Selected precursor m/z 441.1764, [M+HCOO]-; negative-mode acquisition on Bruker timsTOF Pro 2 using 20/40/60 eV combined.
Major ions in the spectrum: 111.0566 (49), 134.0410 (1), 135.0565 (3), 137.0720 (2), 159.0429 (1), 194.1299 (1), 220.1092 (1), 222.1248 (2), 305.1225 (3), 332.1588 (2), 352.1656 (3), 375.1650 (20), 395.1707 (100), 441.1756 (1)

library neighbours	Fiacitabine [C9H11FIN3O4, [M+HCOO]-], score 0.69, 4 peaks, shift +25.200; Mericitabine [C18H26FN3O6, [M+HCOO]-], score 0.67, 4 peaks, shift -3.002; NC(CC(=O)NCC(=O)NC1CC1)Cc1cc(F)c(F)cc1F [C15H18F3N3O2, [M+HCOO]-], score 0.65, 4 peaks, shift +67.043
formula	C19H23F3N4O2
fragments	395.1707 C19H22F3N4O2-; 305.1225 C15H15F2N4O-; 111.0566 C5H7N2O-
groups	urea; benzene ring; trifluoromethyl
smiles	CC(C)c1nc(C2(NC(=O)NC(c3ccccc3)C(F)(F)F)CCCC2)no1
name	3-{1-[5-(propan-2-yl)-1,2,4-oxadiazol-3-yl]cyclopentyl}-1-(2,2,2-trifluoro-1-phenylethyl)urea
